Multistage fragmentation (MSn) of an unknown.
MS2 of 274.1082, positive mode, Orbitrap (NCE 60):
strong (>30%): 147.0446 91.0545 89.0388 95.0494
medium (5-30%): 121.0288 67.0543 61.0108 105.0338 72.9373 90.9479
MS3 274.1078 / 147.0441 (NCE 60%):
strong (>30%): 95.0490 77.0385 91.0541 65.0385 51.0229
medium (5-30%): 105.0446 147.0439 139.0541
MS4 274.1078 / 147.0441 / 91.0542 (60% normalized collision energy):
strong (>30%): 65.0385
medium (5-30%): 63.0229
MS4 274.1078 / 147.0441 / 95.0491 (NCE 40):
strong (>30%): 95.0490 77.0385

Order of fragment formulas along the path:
C15H16NO4+, minus C6H9NO2 gives C9H7O2+, minus C2O2 gives C7H7+
C15H16NO4+, minus C6H9NO2 gives C9H7O2+, minus C3O gives C6H7O+
Q: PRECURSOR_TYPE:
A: [M+H]+
Q: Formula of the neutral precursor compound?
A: C15H15NO4
Q: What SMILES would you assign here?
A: O=C(NCC1(O)CCC1)c1cc(=O)c2ccccc2o1
